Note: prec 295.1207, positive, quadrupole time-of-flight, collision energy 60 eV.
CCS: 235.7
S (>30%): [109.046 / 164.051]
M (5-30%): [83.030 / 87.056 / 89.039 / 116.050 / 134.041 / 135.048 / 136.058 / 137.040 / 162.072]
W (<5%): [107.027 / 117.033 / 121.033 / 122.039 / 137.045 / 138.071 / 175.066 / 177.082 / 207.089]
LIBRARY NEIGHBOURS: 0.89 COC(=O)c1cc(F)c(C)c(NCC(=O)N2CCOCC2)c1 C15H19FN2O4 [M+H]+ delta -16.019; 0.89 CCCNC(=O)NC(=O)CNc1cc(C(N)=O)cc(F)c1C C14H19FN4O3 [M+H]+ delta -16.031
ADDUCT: [M+H]+
FORMULA: C13H15FN4O3
PRECURSOR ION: C13H16FN4O3+
FRAGMENTS: 164.051 C9H7FNO+; 135.048 C8H6FN+; 134.041 C8H5FN+; 116.050 C8H6N+; 109.046 C7H6F+
DIAGNOSTIC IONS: 109.046 = fluorobenzyl
SMILES: O=C(N)c1cc(F)c(C)c(NCC(=O)N2CCNC2=O)c1
NAME: 3-fluoro-4-methyl-5-{[2-oxo-2-(2-oxoimidazolidin-1-yl)ethyl]amino}benzamide
